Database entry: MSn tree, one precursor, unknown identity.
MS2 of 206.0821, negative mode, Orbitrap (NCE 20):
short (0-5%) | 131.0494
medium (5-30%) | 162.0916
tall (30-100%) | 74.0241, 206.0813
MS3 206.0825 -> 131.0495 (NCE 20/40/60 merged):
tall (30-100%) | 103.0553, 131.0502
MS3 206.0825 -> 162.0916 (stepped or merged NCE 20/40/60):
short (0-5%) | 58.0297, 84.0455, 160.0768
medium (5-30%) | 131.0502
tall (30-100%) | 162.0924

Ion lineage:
C11H12NO3- -(C2H5NO2)-> C9H7O-
C11H12NO3- -(CO2)-> C10H12NO-
adduct	[M-H]-
formula	C11H13NO3
smiles	O=C(O)CNC(=O)CCc1ccccc1
name	Phenylpropionylglycine
